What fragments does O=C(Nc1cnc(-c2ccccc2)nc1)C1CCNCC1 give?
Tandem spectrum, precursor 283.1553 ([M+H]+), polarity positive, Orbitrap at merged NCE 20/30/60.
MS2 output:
|| No. || m/z || Intensity || Annotation ||
|| 1 || 112.076 || 100 || C6H10NO+ ||
|| 2 || 283.155 || 70 || C16H19N4O+ ||
|| 3 || 84.081 || 41 || C5H10N+ ||
|| 4 || 172.087 || 30 || C10H10N3+ ||
|| 5 || 56.049 || 23 || C3H6N+ ||
|| 6 || 94.065 || 17 || C6H8N+ ||
|| 7 || 55.054 || 15 || C4H7+ ||
|| 8 || 145.076 || 5 ||  ||
|| 9 || 67.054 || 5 || C5H7+ ||
|| 10 || 42.034 || 4 || C2H4N+ ||
|| 11 || 68.049 || 4 || C4H6N+ ||
|| 12 || 82.065 || 4 || C5H8N+ ||
|| 13 || 222.103 || 3 || C14H12N3+ ||
|| 14 || 163.087 || 3 ||  ||
|| 15 || 95.049 || 3 || C6H7O+ ||
|| 16 || 95.073 || 3 || C6H9N+ ||
